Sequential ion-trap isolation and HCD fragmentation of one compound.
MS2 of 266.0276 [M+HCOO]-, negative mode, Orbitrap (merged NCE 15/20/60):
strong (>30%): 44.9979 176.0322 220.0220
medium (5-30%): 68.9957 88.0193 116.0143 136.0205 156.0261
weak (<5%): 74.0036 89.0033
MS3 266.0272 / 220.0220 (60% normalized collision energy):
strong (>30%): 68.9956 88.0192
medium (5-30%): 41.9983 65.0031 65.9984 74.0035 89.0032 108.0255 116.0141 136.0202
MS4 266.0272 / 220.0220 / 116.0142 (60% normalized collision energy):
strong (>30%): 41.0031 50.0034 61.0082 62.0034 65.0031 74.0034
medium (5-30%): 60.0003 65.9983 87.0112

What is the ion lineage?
C9H7F3NO5-, minus CH2O2 gives C8H5F3NO3-, minus CH3F3O2 gives C7H2NO-
Q: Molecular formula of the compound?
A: C8H6F3NO3
Q: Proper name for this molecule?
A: 2-Oxo-1-(2,2,2-trifluoroethyl)-1,2-dihydropyridine-3-carboxylic acid
Q: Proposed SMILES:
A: O=C(O)c1cccn(CC(F)(F)F)c1=O
